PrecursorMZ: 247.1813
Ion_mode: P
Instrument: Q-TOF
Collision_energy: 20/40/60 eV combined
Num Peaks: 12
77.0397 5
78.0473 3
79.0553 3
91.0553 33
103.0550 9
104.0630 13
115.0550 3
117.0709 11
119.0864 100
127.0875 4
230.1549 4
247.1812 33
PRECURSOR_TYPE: [M+H]+. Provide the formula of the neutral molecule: C15H22N2O. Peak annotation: 230.1549 C15H20NO+, 127.0875 C6H11N2O+, 119.0864 C9H11+, 117.0709 C9H9+, 104.0630 C8H8+, 103.0550 C8H7+, 91.0553 C7H7+, 77.0397 C6H5+. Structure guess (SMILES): CCc1ccc(CN2CC(C)C(C(N)=O)C2)cc1. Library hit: (3S,4S)-1-[(4-ethylphenyl)methyl]-4-methylpyrrolidine-3-carboxamide.
